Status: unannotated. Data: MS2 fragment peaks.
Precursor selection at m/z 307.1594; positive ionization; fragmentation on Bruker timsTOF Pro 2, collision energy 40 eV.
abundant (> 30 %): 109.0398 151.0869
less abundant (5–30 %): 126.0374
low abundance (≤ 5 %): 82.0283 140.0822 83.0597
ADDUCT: [M+H]+
NEUTRAL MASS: 306.1514
PRECURSOR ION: C15H23N4OS+
FRAGMENTS: 151.0869 C8H11N2O+, 126.0374 C6H8NS+, 109.0398 C5H5N2O+
FORMULA: C15H22N4OS
RDBE: 7
GROUPS: amide, pyrazole, thiazole
SMILES: Cc1cnc(CCN(C)C(=O)c2cn(C(C)C)nc2C)s1
